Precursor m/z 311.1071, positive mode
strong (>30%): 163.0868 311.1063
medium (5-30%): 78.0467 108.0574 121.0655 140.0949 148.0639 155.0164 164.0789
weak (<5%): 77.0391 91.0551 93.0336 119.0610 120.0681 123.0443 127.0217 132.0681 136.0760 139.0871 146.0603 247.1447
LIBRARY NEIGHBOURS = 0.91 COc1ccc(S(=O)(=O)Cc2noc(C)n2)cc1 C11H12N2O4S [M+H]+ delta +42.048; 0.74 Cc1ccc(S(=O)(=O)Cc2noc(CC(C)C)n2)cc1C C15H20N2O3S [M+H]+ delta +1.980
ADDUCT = [M+H]+
CANDIDATE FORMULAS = C14H18N2O4S (+3.5 ppm), C14H18F4OS (-5.2 ppm), C15H11FN6O (+6.4 ppm), C15H19O5P (+9.1 ppm); 56 CHNOPSFCl formulas within 10 ppm
FORMULA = C14H18N2O4S
SMILES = COc1ccc(S(=O)(=O)Cc2noc(C(C)(C)C)n2)cc1
INSTRUMENT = Bruker timsTOF Pro 2
COLLISION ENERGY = stepped 20/40/60 eV
